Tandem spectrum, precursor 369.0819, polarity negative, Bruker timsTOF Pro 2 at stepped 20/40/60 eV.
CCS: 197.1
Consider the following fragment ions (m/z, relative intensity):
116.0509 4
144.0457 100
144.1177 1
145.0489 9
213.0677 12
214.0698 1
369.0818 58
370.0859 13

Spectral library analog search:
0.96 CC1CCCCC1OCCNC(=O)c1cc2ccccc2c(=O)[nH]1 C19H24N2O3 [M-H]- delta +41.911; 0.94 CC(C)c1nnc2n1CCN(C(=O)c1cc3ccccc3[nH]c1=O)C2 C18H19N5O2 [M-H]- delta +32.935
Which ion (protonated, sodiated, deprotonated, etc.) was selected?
[M-H]-
Candidate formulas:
C20H16ClFN2O2 (+2.0 ppm), C14H18ClF3N2O4 (-4.2 ppm), C13H18F4N4S2 (-4.7 ppm); 147 CHNOPSFCl formulas within 10 ppm
Give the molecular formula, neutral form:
C20H16ClFN2O2
Precursor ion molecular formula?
C20H15ClFN2O2-
Which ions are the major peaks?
213.0677 C12H9N2O2-, 144.0457 C9H6NO-, 116.0509 C8H6N-
Groups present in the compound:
amide, benzene ring, pyridine, aryl fluoride, aryl chloride
Suggested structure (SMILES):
O=C(NC1CC(c2ccc(F)c(Cl)c2)C1)c1cc2ccccc2c(=O)[nH]1
